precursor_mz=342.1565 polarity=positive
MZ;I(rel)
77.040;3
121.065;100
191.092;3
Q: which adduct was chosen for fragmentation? [M+H]+
Candidate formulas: C9H21ClFN9O2 (+0.4 ppm), C17H19N5O3 (+1.3 ppm), C12H20ClN9O (+3.8 ppm), C13H27NO7S (-4.7 ppm); 44 CHNOPSFCl formulas within 10 ppm
Suggest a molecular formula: C17H19N5O3
What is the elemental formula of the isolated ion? C17H20N5O3+
MS2 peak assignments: 121.065 C8H9O+
Structurally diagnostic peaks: 121.065 = methoxybenzyl, 77.040 = phenyl
In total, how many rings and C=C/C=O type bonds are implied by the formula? 11
Molecular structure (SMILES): C=CCn1c(NCc2ccc(OC)cc2)nc2c1c(=O)[nH]c(=O)n2C
Instrument: Bruker timsTOF Pro 2
CE: 40 eV
CCS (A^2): 179.3
